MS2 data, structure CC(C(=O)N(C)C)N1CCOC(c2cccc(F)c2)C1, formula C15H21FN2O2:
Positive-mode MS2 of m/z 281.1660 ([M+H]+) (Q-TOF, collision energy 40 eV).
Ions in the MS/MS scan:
big peaks, 30-100%: m/z 164.0879 208.1143
mid-size peaks, 5-30%: m/z 103.0548 109.0456 123.0612 135.0614 136.0570 147.0610 178.1042
small peaks, 0-5%: m/z 70.0658 117.0706 127.0552 135.0486 137.0774 146.0535 148.0568 162.0721
